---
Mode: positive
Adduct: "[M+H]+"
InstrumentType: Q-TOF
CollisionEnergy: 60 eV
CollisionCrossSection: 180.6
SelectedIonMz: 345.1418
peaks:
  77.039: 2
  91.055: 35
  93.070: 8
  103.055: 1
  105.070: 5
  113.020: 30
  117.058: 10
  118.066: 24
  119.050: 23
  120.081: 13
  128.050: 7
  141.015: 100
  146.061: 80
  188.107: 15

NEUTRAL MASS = 344.1336
PRECURSOR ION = C19H19F2N2O2+
FRAGMENTS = 188.107 C12H14NO+; 141.015 C7H3F2O+; 118.066 C8H8N+; 113.020 C6H3F2+; 91.055 C7H7+
DIAGNOSTIC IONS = 91.055 = benzyl/tropylium, 77.039 = phenyl
FORMULA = C19H18F2N2O2
RDBE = 11
GROUPS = amide; benzene ring; aryl fluoride
NAME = N-[4-(2,3-dihydro-1H-isoindol-2-yl)-4-oxobutyl]-2,6-difluorobenzamide
SMILES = O=C(NCCCC(=O)N1Cc2ccccc2C1)c1c(F)cccc1F
